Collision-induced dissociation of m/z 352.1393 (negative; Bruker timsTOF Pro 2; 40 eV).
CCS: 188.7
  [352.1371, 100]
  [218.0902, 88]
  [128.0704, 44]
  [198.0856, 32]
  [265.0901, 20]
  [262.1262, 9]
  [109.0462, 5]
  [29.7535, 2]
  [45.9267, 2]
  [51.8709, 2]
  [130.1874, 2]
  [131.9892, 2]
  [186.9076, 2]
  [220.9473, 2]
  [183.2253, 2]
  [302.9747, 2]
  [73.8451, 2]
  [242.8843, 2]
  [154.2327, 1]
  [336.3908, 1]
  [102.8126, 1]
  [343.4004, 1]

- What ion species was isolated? [M-H]-
- What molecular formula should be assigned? C16H18F3N5O
- What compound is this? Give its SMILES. O=C(c1cc2n(n1)CCC2)N1CCCC(c2ncc(C(F)(F)F)[nH]2)C1
